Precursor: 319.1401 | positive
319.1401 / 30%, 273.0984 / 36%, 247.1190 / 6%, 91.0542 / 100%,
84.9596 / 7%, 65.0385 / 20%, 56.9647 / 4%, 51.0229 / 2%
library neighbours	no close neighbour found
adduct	[M+H]+
formula	C15H18N4O4
diagnostic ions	91.0542 = benzyl/tropylium
groups	carbamate; benzene ring; pyrimidine
name	ethyl 6-amino-1-benzyl-2,4-dioxo-1,2,3,4-tetrahydro-5-pyrimidinyl(methyl)carbamate
smiles	CCOC(=O)N(C)c1c(N)n(Cc2ccccc2)c(=O)[nH]c1=O
instrument	Orbitrap ID-X, MSn scans merged into one pseudo-MS2
collision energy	NCE 15/20/30/40/60 merged
